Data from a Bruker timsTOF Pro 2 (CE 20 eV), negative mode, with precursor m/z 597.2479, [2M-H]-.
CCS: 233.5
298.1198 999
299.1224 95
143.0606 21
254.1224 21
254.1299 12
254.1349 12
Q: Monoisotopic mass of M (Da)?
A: 299.1270
Q: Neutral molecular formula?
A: C16H17N3O3
Q: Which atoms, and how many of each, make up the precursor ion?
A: C32H33N6O6-
Q: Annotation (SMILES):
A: O=C(O)C1CCCN(C(=O)c2cncn2-c2ccccc2)C1
